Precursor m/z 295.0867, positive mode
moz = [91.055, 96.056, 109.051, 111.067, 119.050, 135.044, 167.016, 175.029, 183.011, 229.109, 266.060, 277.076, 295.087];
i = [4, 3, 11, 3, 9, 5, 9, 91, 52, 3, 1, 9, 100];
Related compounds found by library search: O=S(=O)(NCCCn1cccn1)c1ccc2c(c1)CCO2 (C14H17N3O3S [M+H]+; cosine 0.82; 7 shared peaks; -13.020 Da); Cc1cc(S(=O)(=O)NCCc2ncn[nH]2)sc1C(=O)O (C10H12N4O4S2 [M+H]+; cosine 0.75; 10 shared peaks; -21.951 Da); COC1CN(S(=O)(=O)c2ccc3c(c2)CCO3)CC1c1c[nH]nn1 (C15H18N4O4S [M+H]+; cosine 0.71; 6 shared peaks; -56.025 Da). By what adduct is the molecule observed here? [M+H]+. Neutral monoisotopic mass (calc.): 294.0787. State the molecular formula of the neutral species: C12H14N4O3S. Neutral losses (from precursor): H2O (water) to 277.076. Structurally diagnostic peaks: 91.055 = benzyl/tropylium. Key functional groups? sulfonamide; benzene ring. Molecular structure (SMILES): O=S(=O)(NCCc1ncn[nH]1)c1cccc2c1OCC2. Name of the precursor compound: N-[2-(1H-1,2,4-triazol-5-yl)ethyl]-2,3-dihydro-1-benzofuran-7-sulfonamide. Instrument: Bruker timsTOF Pro 2. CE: 20 eV. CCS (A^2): 167.6.
